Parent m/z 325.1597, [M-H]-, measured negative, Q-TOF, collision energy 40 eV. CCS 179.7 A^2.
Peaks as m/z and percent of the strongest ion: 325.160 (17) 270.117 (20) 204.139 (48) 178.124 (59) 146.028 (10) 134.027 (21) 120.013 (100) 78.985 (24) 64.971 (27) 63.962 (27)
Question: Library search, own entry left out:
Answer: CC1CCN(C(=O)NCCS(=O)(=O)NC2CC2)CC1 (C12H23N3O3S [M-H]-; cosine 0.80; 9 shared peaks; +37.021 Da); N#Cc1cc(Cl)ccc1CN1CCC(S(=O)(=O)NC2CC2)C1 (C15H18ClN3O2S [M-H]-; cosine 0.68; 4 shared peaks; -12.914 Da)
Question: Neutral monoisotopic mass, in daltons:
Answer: 326.1664
Question: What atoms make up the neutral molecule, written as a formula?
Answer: C16H26N2O3S
Question: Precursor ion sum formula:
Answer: C16H25N2O3S-
Question: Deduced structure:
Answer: O=C(NCCS(=O)(=O)NC1CC1)C12CC3CC(CC(C3)C1)C2
Question: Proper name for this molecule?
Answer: N-[2-(cyclopropylsulfamoyl)ethyl]adamantane-1-carboxamide
